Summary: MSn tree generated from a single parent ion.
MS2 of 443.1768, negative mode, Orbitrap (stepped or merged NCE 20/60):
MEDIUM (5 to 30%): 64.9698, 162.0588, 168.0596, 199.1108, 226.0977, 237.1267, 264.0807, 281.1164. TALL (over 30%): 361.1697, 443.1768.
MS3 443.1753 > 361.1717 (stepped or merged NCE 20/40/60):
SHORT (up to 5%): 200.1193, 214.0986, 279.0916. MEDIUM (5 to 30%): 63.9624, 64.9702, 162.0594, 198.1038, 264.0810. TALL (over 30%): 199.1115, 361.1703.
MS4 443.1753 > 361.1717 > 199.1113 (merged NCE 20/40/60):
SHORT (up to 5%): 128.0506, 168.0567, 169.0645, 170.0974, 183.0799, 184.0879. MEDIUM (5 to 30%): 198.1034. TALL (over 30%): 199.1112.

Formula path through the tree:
C22H27N4O4S- -(C4H2O2)-> C18H25N4O2S- -(C6H12NO2S)-> C12H13N3-
Which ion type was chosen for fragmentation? [M-H]-
Formula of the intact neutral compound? C22H28N4O4S
Can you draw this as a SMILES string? CCc1nn2c(c1-c1ccc(C)c(S(=O)(=O)N3CCCCCC3)c1)NC(=O)CCC2=O
Compound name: 3-[3-(AZEPANE-1-SULFONYL)-4-METHYLPHENYL]-2-ETHYL-4H,5H,6H,7H,8H-PYRAZOLO[1,5-A][1,3]DIAZEPINE-5,8-DIONE
